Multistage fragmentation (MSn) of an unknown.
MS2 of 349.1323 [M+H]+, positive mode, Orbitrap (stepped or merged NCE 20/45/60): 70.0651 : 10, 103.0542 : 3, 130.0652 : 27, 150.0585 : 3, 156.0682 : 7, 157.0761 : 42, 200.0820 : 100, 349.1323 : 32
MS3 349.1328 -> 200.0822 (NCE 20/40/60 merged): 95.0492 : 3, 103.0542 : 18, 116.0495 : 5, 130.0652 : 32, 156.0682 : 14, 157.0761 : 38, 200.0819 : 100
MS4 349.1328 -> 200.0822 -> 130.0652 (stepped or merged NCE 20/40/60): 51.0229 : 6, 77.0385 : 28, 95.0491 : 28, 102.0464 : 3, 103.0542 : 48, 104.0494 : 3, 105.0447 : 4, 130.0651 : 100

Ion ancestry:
C16H21N4O3S+ -(C5H11NO2S)-> C11H10N3O+
Q: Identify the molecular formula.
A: C16H20N4O3S
Q: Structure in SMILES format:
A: CN(C(=O)NCc1ccccc1-n1ccnc1)C1CCS(=O)(=O)C1
